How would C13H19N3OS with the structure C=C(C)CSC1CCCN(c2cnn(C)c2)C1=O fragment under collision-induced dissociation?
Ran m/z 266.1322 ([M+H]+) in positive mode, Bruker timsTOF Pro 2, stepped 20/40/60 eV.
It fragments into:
Product m/z, Abund, annotation
266.1329, 18, C13H20N3OS+
210.0710, 100, C9H12N3OS+
182.0757, 29, C8H12N3S+
179.1059, 12, C9H13N3O+
178.0985, 17, C9H12N3O+
150.1037, 8, C8H12N3+
110.0708, 7, C5H8N3+
108.0584, 4, 
